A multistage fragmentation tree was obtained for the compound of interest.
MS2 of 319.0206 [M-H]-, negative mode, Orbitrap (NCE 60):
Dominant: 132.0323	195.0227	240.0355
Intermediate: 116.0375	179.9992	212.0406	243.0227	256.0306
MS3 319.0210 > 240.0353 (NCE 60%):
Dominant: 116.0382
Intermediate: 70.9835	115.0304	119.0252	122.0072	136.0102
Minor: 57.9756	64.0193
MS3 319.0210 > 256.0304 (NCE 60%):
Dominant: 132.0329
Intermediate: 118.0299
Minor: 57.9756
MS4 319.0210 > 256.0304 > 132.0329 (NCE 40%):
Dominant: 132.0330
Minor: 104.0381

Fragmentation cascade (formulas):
C14H11N2O3S2- -(CH3O2S)-> C13H8N2OS-
1. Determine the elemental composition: C14H12N2O3S2
2. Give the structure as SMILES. CS(=O)(=O)c1ccc(Nc2nc(-c3ccoc3)cs2)cc1
